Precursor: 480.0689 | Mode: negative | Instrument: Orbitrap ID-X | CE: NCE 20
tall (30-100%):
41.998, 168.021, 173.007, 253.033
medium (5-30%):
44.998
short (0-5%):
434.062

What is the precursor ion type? [M+HCOO]-
Single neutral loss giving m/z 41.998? C21H20ClFO5S
Write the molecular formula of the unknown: C21H19ClFNO4S
Rings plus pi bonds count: 12
Can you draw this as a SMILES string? C(C(=O)NCC(c1ccco1)S(=O)(=O)c1ccc(F)c(C)c1)c1ccc(Cl)cc1
